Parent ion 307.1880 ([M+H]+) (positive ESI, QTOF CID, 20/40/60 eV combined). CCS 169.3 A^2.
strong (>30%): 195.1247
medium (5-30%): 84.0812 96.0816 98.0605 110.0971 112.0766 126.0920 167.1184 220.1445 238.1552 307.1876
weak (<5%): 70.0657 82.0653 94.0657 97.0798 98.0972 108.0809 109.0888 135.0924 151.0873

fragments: 195.1247 C9H15N4O+; 126.0920 C7H12NO+; 96.0816 C6H10N+
diagnostic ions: 84.0812 = tetrahydropyridinium (piperidine type)
formula: C14H22N6O2
groups: alcohol; tertiary amine; piperidine
smiles: CC(C)c1nc(CN2CCCC(O)(Cn3ccnn3)C2)no1
